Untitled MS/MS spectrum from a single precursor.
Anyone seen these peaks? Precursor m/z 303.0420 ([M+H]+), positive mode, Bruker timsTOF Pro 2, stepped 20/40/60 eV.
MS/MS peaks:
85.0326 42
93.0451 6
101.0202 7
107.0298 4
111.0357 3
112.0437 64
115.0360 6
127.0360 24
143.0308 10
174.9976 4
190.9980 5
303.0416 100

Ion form [M+H]+; neutral M computed as 303.0420 - 1.0073 = 302.0347.
Formula: C12H9F3N2O2S, +3.4 ppm, RDBE 8 (one of 72 candidates at 10 ppm).
Reading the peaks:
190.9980 C7H5F2O2S+, loss of C5H5FN2
174.9976 C5H4FN2O2S+, loss of C7H6F2
111.0357 C5H4FN2+, loss of C7H6F2O2S
93.0451 C5H5N2+, loss of C7H5F3O2S
Substructure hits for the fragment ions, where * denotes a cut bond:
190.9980 *S(=O)(=O)c1cc(C)c(F)cc1F
174.9976 *S(=O)(=O)Nc1ccncc1F
111.0357 *Nc1ccncc1F
93.0451 *Nc1ccncc1*
Structure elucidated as Cc1cc(S(=O)(=O)Nc2ccncc2F)c(F)cc1F; its formula is C12H9F3N2O2S.
